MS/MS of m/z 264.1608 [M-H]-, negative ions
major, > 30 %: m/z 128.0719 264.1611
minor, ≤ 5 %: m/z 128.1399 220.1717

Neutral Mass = 265.1678
Candidate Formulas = C15H23NO3 (+1.1 ppm), C10H24ClN5O (+4.3 ppm), C8H20FN7O2 (+6.9 ppm); 8 CHNOPSFCl formulas within 10 ppm
Formula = C15H23NO3
Smiles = CC1CCC(=CC(=O)N2CCC(C(=O)O)CC2)CC1
Instrument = Bruker timsTOF Pro 2
Collision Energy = 20 eV
Ccs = 177.0
